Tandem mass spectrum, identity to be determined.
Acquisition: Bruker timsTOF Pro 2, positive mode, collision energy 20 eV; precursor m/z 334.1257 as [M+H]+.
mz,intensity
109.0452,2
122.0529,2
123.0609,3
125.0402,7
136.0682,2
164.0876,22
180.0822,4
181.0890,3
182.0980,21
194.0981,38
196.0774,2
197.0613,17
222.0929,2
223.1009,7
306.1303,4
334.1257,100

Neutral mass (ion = [M+H]+): 334.1257 - 1.0073 = 333.1184 Da.
10 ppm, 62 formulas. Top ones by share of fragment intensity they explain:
C11H17F2N7OS +0.3 ppm, 100%
C18H17F2NO3 +2.3 ppm, 100%
C10H16FN7O5 -3.8 ppm, 100%
C21H16FNO2 +5.8 ppm, 100%
Both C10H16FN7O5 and C18H17F2NO3 rationalize the MS/MS pattern to the same extent, and the correct formula is C18H17F2NO3 (+2.3 ppm, RDBE 10).
What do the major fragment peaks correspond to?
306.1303 C17H18F2NO2+, loss of carbon monoxide (CO)
223.1009 C12H14FNO2+, loss of C6H4FO
197.0613 C10H10FO3+, loss of C8H8FN
194.0981 C11H13FNO+, loss of C7H5FO2
182.0980 C10H13FNO+, loss of C8H5FO2
180.0822 C10H11FNO+, loss of C8H7FO2
125.0402 C7H6FO+, loss of C11H12FNO2
Fragment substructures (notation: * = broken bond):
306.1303 *CN(CC(*)c1ccc(F)cc1)C(=O)COc1ccccc1F
223.1009 *CC(=O)N1CCOC(c2ccc(F)cc2)C1
182.0980 *N1CCOC(c2ccc(F)cc2)C1
180.0822 *N1CCOC(c2ccc(F)cc2)C1
Verdict: O=C(COc1ccccc1F)N1CCOC(c2ccc(F)cc2)C1 (formula C18H17F2NO3).
